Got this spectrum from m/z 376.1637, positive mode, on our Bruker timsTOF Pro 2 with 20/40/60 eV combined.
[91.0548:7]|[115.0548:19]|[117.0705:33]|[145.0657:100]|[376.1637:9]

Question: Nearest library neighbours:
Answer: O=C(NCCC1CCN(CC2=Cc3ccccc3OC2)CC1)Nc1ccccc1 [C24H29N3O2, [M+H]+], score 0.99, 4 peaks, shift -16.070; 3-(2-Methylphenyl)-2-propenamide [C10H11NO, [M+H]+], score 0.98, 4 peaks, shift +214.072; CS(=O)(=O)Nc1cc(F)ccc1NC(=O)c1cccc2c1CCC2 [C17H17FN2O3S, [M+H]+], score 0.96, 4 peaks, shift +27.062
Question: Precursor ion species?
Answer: [M+H]+
Question: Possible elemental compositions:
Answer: C20H20F3N3O (+1.5 ppm), C17H24F3N3OS (-7.4 ppm), C12H21F4N5O4 (+9.2 ppm), C12H30ClN5O2S2 (+9.3 ppm); 83 CHNOPSFCl formulas within 10 ppm
Question: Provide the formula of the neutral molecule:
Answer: C20H20F3N3O
Question: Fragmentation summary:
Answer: 145.0657 C10H9O+, 91.0548 C7H7+
Question: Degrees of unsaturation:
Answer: 11
Question: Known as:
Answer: 1-(2,3-dihydro-1H-indene-4-carbonyl)-4-[5-(trifluoromethyl)pyridin-2-yl]piperazine
Question: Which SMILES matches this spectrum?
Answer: O=C(c1cccc2c1CCC2)N1CCN(c2ccc(C(F)(F)F)cn2)CC1
